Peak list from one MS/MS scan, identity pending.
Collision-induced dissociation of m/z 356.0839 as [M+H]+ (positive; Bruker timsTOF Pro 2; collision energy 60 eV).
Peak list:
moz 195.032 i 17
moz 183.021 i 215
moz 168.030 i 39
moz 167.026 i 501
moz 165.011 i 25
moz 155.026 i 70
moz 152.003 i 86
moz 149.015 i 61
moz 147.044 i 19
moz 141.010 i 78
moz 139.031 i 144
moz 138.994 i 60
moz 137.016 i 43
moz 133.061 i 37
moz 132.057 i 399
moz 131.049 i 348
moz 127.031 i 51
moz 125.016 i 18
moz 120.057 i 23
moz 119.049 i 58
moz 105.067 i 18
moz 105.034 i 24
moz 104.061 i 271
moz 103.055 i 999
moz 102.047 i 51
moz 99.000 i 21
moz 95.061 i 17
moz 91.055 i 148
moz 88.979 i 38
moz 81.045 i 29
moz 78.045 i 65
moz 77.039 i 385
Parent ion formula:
C15H19ClN3O3S+
Note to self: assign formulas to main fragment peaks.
167.026 C9H8ClO+, 155.026 C8H8ClO+, 141.010 C7H6ClO+, 139.031 C8H8Cl+, 131.049 C9H7O+, 103.055 C8H7+, 91.055 C7H7+, 77.039 C6H5+
Which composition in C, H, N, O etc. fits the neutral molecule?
C15H18ClN3O3S
DBE:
8
Please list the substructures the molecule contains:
sulfonamide; benzene ring; pyrazole; aryl chloride
Structure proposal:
CC1Cc2cc(S(=O)(=O)N(C)CCn3cccn3)cc(Cl)c2O1
